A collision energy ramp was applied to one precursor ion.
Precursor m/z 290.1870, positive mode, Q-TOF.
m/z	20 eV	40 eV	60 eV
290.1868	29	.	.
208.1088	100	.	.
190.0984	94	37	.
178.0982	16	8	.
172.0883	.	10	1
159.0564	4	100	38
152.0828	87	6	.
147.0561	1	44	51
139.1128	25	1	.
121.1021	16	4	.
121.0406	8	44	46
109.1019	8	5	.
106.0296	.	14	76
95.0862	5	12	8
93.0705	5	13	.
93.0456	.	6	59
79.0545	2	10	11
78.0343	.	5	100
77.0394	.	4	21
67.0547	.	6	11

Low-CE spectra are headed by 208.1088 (C10H14N3O2+); high-CE spectra are headed by 78.0343 (C5H4N+).
{"adduct": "[M+H]+", "fragments": "208.1088 C10H14N3O2+, 190.0984 C10H12N3O+, 178.0982 C9H12N3O+, 159.0564 C9H7N2O+, 152.0828 C7H10N3O+, 147.0561 C8H7N2O+, 139.1128 C9H15O+, 121.1021 C9H13+", "formula": "C16H23N3O2", "smiles": "CNC(=O)c1cccnc1NC1CCOC2(CCCC2)C1"}
